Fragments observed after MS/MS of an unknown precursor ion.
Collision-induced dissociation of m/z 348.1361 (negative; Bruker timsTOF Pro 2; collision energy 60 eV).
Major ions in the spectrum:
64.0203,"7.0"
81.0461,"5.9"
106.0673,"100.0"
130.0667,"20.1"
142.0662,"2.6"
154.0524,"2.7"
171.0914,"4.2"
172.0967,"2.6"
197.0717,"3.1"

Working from [M-H]-: M = 348.1361 + 1.0073 = 349.1434 Da.
Mass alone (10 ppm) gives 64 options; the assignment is C20H19N3O3, error +2.1 ppm, RDBE 13.
Consistent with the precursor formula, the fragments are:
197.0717 C12H9N2O-, loss of C8H9NO2
171.0914 C11H11N2-, loss of C9H7NO3
106.0673 C7H8N-, loss of C13H10N2O3
81.0461 C4H5N2-, loss of C16H13NO3
64.0203 C4H2N-, loss of C16H16N2O3
Structure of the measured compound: 2-methyl-3-[5-methyl-1-(3-methylphenyl)-1H-pyrazole-4-amido]benzoic acid, C20H19N3O3, O=C(Nc1cccc(C(=O)O)c1C)c1cnn(-c2cccc(C)c2)c1C.
